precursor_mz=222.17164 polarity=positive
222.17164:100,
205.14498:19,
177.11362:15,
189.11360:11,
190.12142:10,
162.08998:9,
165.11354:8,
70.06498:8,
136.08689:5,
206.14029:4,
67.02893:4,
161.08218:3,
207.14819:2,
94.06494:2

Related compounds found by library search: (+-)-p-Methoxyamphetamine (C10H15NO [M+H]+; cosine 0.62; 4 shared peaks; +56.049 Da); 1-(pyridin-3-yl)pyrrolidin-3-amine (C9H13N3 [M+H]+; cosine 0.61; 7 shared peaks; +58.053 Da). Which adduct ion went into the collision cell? [M+H]+. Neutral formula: C11H19N5. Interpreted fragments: 205.14498 C11H17N4+; 189.11360 C10H13N4+; 177.11362 C9H13N4+. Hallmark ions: 70.06498 = pyrrolinium (proline/pyrrolidine immonium). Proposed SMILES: CC(C)c1cc(N2CCC(N)C2)nc(N)n1. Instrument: Orbitrap ID-X. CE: merged NCE 20/60.
